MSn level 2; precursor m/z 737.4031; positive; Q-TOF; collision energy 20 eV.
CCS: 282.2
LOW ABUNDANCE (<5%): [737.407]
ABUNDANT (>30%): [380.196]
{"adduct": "[2M+Na]+", "formula": "C20H27N3O3"}
